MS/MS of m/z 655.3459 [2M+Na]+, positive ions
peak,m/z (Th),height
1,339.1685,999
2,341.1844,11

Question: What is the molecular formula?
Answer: C18H24N2O3
Question: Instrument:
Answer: Bruker timsTOF Pro 2
Question: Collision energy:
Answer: 60 eV
Question: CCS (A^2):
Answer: 286.2
